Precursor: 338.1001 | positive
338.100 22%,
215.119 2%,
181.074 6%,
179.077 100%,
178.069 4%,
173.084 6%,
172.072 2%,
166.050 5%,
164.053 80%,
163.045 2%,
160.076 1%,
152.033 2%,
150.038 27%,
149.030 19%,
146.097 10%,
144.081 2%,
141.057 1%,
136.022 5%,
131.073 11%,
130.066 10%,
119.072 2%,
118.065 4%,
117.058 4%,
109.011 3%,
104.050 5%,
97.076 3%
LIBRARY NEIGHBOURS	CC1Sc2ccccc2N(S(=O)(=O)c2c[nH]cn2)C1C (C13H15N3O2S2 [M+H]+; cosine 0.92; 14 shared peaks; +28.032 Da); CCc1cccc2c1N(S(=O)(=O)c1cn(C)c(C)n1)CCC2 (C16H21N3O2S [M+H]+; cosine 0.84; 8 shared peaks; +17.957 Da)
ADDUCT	[M+H]+
FORMULA	C15H19N3O2S2
SMILES	c1ccc2c(c1)SC(C)C(C)N2S(=O)(=O)c1cn(C)c(C)n1
NAME	4-[(1,2-dimethyl-1H-imidazol-4-yl)sulfonyl]-2,3-dimethyl-3,4-dihydro-2H-1,4-benzothiazine
INSTRUMENT	Bruker timsTOF Pro 2
COLLISION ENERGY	20/40/60 eV combined
CCS	171.1
